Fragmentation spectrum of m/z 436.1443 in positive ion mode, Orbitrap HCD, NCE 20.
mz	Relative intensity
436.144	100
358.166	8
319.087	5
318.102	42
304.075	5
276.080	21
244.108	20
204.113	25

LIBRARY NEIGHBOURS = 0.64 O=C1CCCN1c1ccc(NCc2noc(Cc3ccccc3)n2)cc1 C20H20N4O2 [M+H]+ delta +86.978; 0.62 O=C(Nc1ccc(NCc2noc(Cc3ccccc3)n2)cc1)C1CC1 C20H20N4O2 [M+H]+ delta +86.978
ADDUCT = [M+H]+
CANDIDATE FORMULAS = C17H24F2N3O6P (-0.1 ppm), C13H23FN9O3PS (+0.9 ppm), C22H21N5O3S (+1.2 ppm), C14H22F5N5O3S (+1.5 ppm), C17H21F4N5O2S (+4.2 ppm); 104 CHNOPSFCl formulas within 5 ppm
FORMULA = C22H21N5O3S
FRAGMENTS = 318.102 C14H16N5O2S+; 276.080 C13H14N3O2S+; 244.108 C13H14N3O2+; 204.113 C11H14N3O+
RDBE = 15
SMILES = Cc1c(NC(=O)CSc2nnc(Cc3ccccc3)o2)c(=O)n(-c2ccccc2)n1C
